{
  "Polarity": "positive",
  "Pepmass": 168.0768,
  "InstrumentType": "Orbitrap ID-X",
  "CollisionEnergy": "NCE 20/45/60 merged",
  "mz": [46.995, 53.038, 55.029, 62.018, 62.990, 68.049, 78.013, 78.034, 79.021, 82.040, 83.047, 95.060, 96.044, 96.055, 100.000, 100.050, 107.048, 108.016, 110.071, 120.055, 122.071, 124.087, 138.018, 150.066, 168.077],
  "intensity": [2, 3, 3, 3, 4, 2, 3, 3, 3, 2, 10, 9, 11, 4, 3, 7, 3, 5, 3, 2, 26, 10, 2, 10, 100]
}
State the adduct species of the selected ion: [M+H]+
Uncharged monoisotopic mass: 167.0695
Precursor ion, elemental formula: C7H10N3O2+
Which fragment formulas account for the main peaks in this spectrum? 150.066 C7H8N3O+, 124.087 C6H10N3+, 122.071 C6H8N3+, 95.060 C5H7N2+, 83.047 C3H5N3+
Identify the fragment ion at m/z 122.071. C6H8N3+
What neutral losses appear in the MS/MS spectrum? H2O (water) to 150.066, CO2 (carbon dioxide) to 124.087, CH2O2 (formic acid (or H2O + CO)) to 122.071
Determine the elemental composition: C7H9N3O2
Calc. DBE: 5
What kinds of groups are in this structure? carboxylic acid
Structure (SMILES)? O=C(O)C1CCc2nncn2C1
